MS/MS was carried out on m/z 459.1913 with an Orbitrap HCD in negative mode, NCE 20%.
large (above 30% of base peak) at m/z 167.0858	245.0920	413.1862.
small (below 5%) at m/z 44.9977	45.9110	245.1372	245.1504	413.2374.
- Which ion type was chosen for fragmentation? [M+HCOO]-
- Formula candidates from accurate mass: C14H26F4N8S (-1.5 ppm), C23H30ClF3O (-1.5 ppm), C26H26N2O3 (-3.0 ppm), C18H28ClFN6O2 (-3.7 ppm), C22H30N4S2 (+4.6 ppm); 58 CHNOPSFCl formulas within 5 ppm
- Suggest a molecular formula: C26H26N2O3
- What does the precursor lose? CH2O2 (formic acid from the adduct) to 413.1862
- Unsaturation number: 15
- Molecular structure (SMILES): O=C(NCC1CCCO1)c1cccc(NC(=O)C(c2ccccc2)c2ccccc2)c1
- Compound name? 3-[(diphenylacetyl)amino]-N-(tetrahydro-2-furanylmethyl)benzamide
